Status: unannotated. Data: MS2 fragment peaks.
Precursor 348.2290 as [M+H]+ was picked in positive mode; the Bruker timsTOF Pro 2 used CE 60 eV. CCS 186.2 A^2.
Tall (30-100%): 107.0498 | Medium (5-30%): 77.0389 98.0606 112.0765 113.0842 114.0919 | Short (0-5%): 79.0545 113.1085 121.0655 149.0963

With [M+H]+ as the ion type, we get M = 348.2290 - 1.0073 = 347.2217.
19 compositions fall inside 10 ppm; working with C19H29N3O3 (+2.4 ppm; RDBE 7).
Main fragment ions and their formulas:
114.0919 C6H12NO+, loss of C13H18N2O2
112.0765 C6H10NO+, loss of C13H20N2O2
107.0498 C7H7O+, loss of C12H23N3O2; hydroxybenzyl
98.0606 C5H8NO+, loss of C14H22N2O2
77.0389 C6H5+, loss of C13H25N3O3; phenyl
Structural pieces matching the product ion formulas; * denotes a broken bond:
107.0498 *Cc1ccc(O)cc1
77.0389 *c1ccc(*)cc1
Everything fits CC(=O)N1CCN(CCNC(=O)C(C)(C)Cc2ccc(O)cc2)CC1, a C19H29N3O3 molecule.
